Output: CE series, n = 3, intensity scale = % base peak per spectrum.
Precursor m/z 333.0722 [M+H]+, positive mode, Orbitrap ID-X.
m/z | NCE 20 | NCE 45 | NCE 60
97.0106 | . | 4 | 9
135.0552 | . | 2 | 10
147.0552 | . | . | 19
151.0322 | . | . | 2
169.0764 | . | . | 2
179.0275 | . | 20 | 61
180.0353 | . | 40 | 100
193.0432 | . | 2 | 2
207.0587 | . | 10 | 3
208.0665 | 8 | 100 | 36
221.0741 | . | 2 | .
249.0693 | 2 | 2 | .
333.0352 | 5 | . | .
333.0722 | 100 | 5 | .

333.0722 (C16H17N2O2S2+) rules the low-energy spectrum, and 180.0353 (C8H8N2OS+) rules the high-energy one.
fragments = 208.0665 C10H12N2OS+; 207.0587 C10H11N2OS+; 180.0353 C8H8N2OS+; 179.0275 C8H7N2OS+; 147.0552 C8H7N2O+
formula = C16H16N2O2S2
smiles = CCOc1ccc2c(c1)nc(SCC(=O)c1cccs1)n2C
